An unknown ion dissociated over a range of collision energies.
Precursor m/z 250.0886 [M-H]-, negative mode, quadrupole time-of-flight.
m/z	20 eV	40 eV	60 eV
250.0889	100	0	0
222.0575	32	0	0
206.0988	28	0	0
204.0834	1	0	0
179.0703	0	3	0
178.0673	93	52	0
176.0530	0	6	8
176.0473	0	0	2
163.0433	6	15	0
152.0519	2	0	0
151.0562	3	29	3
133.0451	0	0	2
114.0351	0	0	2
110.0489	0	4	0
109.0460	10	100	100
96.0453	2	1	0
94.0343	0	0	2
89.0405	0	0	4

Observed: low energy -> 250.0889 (C13H13FNO3-) base peak; high energy -> 109.0460 (C7H6F-) base peak.
{"fragments": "222.0575 C11H9FNO3-, 206.0988 C12H13FNO-, 178.0673 C10H9FNO-, 109.0460 C7H6F-", "formula": "C13H14FNO3", "smiles": "Cc1cc(C(=O)NC2(C(=O)O)CCC2)ccc1F"}
